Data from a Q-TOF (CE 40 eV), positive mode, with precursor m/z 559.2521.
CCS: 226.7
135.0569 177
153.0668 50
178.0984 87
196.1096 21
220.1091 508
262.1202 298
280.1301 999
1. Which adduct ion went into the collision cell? [2M+H]+
2. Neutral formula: C13H17N3O4
3. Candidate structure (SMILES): O=C(O)CC1COCCN1C(=O)c1cc(C2CC2)[nH]n1
4. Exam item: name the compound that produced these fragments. 2-[4-(5-cyclopropyl-1H-pyrazole-3-carbonyl)morpholin-3-yl]acetic acid
